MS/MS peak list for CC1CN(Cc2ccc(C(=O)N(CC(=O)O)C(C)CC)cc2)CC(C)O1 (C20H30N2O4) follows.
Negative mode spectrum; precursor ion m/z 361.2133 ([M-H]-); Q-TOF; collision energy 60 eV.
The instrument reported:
259.140	73
229.133	21
204.138	393
202.124	54	C13H16NO-
183.055	45
173.069	41
171.059	53	C10H7N2O-
146.062	999	C9H8NO-
144.081	38
144.045	647	C9H6NO-
119.049	83
116.052	61	C8H6N-
Collision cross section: 199.0
